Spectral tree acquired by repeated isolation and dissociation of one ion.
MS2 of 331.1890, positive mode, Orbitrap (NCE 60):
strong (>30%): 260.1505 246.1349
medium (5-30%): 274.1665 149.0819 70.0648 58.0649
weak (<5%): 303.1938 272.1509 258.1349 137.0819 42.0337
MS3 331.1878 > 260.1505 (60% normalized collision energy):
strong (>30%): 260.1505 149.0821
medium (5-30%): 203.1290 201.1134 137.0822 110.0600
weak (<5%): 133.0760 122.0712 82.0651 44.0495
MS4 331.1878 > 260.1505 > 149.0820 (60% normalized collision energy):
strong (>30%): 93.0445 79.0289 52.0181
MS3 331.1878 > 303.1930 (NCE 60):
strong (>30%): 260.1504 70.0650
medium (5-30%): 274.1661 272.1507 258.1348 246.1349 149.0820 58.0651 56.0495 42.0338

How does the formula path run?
C16H23N6O2+ -(C3H5NO)-> C13H18N5O+ -(C6H9NO)-> C7H9N4+
C16H23N6O2+ -(CO)-> C15H23N6O+
ADDUCT	[M+H]+
FORMULA	C16H22N6O2
SMILES	CN1CCN(c2cc(N3CCC4(CNC(=O)C4)C3)ncn2)CC1=O
